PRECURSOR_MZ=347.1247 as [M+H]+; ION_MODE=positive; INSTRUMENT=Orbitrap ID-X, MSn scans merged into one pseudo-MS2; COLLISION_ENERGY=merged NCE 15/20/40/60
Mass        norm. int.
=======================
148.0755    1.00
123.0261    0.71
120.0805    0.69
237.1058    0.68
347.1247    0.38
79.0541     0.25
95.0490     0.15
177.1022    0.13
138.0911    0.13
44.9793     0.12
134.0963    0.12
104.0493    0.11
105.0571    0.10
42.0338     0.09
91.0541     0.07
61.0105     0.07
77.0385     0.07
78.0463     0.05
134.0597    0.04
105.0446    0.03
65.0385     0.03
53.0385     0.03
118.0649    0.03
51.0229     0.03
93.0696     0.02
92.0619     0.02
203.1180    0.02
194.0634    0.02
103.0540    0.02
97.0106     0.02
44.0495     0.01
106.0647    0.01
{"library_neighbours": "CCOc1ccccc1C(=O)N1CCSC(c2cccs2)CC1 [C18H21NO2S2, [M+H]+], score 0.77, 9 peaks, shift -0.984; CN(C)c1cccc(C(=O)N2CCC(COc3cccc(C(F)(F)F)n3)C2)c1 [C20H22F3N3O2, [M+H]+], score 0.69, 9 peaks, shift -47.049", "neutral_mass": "346.1174", "formula": "C18H22N2OS2", "smiles": "c1c(C(=O)N2CCSC(c3cccs3)CC2)cccc1N(C)C"}
